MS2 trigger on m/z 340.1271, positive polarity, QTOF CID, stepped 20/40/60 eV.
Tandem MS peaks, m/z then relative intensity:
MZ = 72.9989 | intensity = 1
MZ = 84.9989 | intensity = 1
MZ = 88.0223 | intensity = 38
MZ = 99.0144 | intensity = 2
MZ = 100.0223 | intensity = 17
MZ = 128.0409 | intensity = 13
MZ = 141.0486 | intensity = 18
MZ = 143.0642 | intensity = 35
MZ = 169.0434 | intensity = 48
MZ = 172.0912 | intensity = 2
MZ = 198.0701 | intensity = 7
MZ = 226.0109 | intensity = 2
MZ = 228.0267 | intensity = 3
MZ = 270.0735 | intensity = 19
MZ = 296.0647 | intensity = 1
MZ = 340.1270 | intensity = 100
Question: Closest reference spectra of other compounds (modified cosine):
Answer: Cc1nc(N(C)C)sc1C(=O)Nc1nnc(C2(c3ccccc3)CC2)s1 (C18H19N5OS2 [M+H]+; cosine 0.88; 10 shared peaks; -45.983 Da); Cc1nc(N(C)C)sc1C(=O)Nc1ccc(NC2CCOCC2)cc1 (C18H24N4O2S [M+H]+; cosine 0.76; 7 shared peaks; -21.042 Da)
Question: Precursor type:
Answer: [M+H]+
Question: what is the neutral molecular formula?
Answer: C14H21N5OS2
Question: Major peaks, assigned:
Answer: 169.0434 C7H9N2OS+; 143.0642 C6H11N2S+; 141.0486 C6H9N2S+
Question: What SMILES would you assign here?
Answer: CCC(CC)c1nnc(NC(=O)c2sc(N(C)C)nc2C)s1
